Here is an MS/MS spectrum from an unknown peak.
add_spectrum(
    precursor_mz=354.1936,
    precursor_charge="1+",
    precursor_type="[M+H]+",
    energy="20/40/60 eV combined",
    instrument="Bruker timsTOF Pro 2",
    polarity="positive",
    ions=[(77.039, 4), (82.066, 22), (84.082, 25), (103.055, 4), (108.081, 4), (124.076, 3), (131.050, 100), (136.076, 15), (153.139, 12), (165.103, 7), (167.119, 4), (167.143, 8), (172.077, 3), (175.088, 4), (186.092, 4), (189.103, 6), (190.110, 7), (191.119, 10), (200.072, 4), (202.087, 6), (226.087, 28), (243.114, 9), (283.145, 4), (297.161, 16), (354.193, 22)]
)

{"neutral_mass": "353.1852", "precursor_ion": "C19H24N5O2+", "diagnostic_ions": "84.082 = tetrahydropyridinium (piperidine type); 77.039 = phenyl", "formula": "C19H23N5O2", "rdbe": "11", "smiles": "Cc1c(C(=O)N(C)Cc2cc3ccccc3o2)nnn1C1CCNCC1"}
